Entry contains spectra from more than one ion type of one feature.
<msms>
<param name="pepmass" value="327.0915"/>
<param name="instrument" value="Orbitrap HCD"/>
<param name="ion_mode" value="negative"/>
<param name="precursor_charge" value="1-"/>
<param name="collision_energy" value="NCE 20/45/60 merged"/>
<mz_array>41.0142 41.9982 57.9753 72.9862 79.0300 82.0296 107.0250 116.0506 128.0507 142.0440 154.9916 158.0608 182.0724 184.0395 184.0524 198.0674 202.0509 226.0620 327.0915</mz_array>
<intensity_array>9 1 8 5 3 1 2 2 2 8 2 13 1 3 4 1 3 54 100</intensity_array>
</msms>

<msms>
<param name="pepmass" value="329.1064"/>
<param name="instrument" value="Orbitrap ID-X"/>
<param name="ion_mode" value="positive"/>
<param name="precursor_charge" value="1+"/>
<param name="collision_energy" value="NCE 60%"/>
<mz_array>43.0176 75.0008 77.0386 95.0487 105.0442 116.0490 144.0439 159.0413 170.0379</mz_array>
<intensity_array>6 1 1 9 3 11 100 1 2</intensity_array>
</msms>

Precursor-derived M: 328.0988 from 327.0915 as [M-H]-, 328.0991 from 329.1064 as [M+H]+.
Empirical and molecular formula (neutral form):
C16H16N4O2S
Product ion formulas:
from the [M-H]- precursor, 184.0395 C11H6NO2-, 158.0608 C10H8NO-, 142.0440 C5H8N3S-
Any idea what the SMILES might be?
Cc1onc(-c2ccccc2)c1C(=O)Nc1nnc(C(C)C)s1
